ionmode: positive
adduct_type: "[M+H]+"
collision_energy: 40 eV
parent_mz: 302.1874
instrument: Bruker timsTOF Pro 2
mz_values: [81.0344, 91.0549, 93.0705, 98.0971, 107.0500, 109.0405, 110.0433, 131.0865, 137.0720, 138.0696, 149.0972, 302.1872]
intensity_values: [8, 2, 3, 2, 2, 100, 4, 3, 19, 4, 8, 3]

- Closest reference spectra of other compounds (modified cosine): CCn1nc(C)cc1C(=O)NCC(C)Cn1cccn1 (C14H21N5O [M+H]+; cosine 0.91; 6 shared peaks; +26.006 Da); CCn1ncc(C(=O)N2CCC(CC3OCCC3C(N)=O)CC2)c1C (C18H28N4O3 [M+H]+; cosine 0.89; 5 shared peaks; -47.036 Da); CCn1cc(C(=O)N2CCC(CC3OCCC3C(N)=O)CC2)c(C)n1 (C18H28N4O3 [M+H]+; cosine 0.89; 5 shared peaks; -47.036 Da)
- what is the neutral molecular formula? C17H23N3O2
- Which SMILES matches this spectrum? C1C(C)CCN(C(=O)c2cc(C)nn2CC)C1c1ccco1
- Any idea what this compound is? 1-(1-ethyl-3-methyl-1H-pyrazole-5-carbonyl)-2-(furan-2-yl)-4-methylpiperidine
